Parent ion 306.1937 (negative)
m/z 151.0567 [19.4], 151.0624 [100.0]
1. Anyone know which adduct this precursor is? [M-H]-
2. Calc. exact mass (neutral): 307.2008
3. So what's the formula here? C15H25N5O2
4. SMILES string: CCc1nc(CNC(=O)N2CC(COC)(C3CCC3)C2)n[nH]1
5. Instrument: Bruker timsTOF Pro 2
6. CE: stepped 20/40/60 eV
7. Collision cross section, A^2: 202.5
